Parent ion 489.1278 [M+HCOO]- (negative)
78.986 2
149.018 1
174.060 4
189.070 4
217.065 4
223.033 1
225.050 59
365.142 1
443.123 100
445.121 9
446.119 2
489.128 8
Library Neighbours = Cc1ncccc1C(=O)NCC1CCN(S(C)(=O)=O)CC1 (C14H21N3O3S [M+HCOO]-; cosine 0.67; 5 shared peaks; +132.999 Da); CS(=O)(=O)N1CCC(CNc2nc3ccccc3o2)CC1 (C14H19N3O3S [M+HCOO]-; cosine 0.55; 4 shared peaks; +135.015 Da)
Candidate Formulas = C21H24N4O3S2 (+1.4 ppm), C11H28ClF2N6O4PS (+2.0 ppm), C22H22F2N4S2 (+9.5 ppm); 293 CHNOPSFCl formulas within 10 ppm
Formula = C21H24N4O3S2
Fragments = 443.123 C21H23N4O3S2-; 225.050 C13H9N2S-; 174.060 C7H12NO2S-
Smiles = CS(=O)(=O)N1CCC(CNC(=O)c2cn(-c3ccccc3)nc2-c2cccs2)CC1
Instrument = Bruker timsTOF Pro 2
Collision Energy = 20/40/60 eV combined
Ccs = 219.6
